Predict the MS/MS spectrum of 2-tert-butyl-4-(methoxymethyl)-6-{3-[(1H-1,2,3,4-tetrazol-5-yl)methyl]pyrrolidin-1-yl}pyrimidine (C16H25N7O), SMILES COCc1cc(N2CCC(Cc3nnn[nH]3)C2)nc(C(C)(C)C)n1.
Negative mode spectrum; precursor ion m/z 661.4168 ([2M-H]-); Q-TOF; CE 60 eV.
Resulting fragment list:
>30%:
330.2056 [C16H24N7O-]
5-30%:
194.1302 [C10H16N3O-] 302.2000
CCS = 260.9
